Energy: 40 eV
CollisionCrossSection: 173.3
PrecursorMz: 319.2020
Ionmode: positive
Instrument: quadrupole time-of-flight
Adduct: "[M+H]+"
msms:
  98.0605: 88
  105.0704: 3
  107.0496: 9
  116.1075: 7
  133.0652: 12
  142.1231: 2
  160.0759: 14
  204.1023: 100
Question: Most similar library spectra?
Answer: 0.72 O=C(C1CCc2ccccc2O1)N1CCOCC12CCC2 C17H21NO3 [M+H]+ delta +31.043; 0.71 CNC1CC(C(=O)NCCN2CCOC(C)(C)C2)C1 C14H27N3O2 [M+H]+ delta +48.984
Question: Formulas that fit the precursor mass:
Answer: C11H26N8OS (-1.0 ppm), C18H26N2O3 (+1.2 ppm), C16H23FN6 (-6.6 ppm); 17 CHNOPSFCl formulas within 10 ppm
Question: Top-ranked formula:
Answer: C18H26N2O3
Question: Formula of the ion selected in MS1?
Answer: C18H27N2O3+
Question: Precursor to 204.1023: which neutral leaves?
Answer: C6H13NO
Question: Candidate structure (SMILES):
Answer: CC1(C)CN(CCNC(=O)C2COc3ccccc3C2)CCO1
